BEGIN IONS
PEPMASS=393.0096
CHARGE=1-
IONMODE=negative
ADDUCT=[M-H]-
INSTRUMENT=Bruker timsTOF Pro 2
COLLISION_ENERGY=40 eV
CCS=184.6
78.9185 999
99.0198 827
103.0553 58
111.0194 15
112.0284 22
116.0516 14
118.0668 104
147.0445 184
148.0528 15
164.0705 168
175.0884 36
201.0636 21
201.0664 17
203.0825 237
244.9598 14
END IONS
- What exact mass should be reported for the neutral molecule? 394.0164
- Determine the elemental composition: C16H15BrN2O5
- SMILES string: Brc1ccc(C(=O)NCC(=O)NC(Cc2ccccc2)C(=O)O)o1
